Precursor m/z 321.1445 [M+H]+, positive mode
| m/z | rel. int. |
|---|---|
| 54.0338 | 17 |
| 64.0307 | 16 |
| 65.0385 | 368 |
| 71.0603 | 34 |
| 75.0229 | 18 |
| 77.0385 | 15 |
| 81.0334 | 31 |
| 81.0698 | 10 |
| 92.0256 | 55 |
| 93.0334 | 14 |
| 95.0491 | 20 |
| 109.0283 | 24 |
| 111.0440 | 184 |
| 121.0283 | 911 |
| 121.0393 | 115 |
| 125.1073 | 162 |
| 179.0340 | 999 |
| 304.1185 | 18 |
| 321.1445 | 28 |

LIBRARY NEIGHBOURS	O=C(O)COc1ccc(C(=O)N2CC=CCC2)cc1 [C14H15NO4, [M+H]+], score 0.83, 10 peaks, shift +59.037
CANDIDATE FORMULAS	C16H20N2O5 (0.0 ppm), C10H21N6O4P (+3.2 ppm), C13H21FN2O6 (-3.6 ppm), C11H20F4N2O4 (+4.1 ppm); 24 CHNOPSFCl formulas within 5 ppm
FORMULA	C16H20N2O5
FRAGMENTS	179.0340 C9H7O4+, 125.1073 C7H13N2+, 121.0393 C6H5N2O+, 121.0283 C7H5O2+, 92.0256 C6H4O+, 81.0334 C5H5O+, 71.0603 C3H7N2+, 65.0385 C5H5+
SMILES	NC(=O)C1CCCC(NC(=O)c2ccc(OCC(=O)O)cc2)C1
INSTRUMENT	Orbitrap ID-X, MSn scans merged into one pseudo-MS2
COLLISION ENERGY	NCE 20/30/40/60 merged
